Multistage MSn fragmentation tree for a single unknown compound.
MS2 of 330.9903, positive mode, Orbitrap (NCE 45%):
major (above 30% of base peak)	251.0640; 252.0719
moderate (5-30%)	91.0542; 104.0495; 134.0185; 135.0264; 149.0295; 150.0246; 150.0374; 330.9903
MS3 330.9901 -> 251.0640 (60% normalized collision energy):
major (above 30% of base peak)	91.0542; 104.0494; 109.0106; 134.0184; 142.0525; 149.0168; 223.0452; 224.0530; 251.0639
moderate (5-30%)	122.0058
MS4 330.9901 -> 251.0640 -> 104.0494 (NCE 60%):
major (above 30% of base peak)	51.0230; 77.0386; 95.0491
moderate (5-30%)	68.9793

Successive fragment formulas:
C15H12BrN2S+ -(BrH)-> C15H11N2S+
Q: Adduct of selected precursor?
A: [M+H]+
Q: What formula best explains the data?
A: C15H11BrN2S
Q: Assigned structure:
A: Brc1ccc(Nc2nc(-c3ccccc3)cs2)cc1
